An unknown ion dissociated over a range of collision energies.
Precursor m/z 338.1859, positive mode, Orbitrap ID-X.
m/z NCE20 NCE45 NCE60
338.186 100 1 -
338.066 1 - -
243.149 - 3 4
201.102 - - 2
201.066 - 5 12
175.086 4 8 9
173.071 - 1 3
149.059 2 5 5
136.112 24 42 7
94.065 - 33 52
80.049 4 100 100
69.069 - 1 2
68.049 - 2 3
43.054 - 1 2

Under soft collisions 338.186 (C20H24N3O2+) leads; under hard collisions 80.049 (C5H6N+) leads.
ADDUCT: [M+H]+
FRAGMENTS: 201.066 C11H9N2O2+, 136.112 C9H14N+, 94.065 C6H8N+, 80.049 C5H6N+
FORMULA: C20H23N3O2
SMILES: c1ccn(C(CC(C)C)C(=O)Nc2ccc3c(C)cc(=O)[nH]c3c2)c1
